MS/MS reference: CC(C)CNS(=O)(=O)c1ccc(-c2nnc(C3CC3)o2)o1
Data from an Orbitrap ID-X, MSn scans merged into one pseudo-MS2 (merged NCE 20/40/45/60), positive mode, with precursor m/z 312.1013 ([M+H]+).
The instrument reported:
41.0385:5[C3H5+] 57.0696:11[C4H9+] 63.9849:2[H2NOS+] 65.0384:2 68.0492:4 69.0332:15[C4H5O+] 91.0539:2 94.0284:2[C5H4NO+] 95.0124:4 110.0960:4 119.0600:2[C7H7N2+] 147.0550:7[C8H7N2O+] 148.0628:2[C8H8N2O+] 163.0499:12[C8H7N2O2+] 173.0014:3[C5H5N2O3S+] 175.0497:2[C9H7N2O2+] 177.0658:5[C9H9N2O2+] 239.0121:2[C9H7N2O4S+] 256.0385:25[C9H10N3O4S+] 312.1011:100[C13H18N3O4S+]
